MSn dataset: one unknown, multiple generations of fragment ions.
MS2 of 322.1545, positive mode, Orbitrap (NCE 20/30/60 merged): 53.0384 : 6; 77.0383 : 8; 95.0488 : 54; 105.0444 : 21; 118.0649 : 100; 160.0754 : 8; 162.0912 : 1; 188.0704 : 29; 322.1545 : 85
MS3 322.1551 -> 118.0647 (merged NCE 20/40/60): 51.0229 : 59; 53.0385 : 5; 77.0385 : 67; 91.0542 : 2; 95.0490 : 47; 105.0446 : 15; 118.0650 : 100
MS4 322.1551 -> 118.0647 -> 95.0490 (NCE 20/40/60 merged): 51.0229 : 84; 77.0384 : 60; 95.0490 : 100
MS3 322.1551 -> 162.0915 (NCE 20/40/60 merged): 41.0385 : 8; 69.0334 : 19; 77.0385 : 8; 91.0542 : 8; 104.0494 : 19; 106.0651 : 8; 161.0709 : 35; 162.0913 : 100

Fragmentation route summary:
C19H20N3O2+ -(C11H12N2O2)-> C8H8N+
C19H20N3O2+ -(C9H8N2O)-> C10H12NO+
- Precursor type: [M+H]+
- Chemical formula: C19H19N3O2
- SMILES: CC(=NNC(=O)c1cccc(N2CCCC2=O)c1)c1ccccc1
- Can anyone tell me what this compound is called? 3-(2-oxo-1-pyrrolidinyl)-N'-(1-phenylethylidene)benzohydrazide
